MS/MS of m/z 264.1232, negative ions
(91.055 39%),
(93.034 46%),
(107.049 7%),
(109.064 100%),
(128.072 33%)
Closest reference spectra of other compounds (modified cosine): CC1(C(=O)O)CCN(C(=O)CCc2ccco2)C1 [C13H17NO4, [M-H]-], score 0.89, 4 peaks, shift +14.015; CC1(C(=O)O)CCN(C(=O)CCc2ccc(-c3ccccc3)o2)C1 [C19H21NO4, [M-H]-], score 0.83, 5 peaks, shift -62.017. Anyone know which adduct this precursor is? [M-H]-. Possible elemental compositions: C14H19NO4 (-3.5 ppm), C10H23N3OS2 (+8.4 ppm), C15H15N5 (-8.6 ppm); 13 CHNOPSFCl formulas within 10 ppm. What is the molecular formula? C14H19NO4. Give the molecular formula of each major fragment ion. 128.072 C6H10NO2-; 109.064 C7H9O-; 107.049 C7H7O-; 93.034 C6H5O-; 91.055 C7H7-. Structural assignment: Cc1ccc(CCC(=O)N2CCCC(C(=O)O)C2)o1. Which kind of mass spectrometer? Bruker timsTOF Pro 2. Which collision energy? 60 eV. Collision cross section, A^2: 186.0.
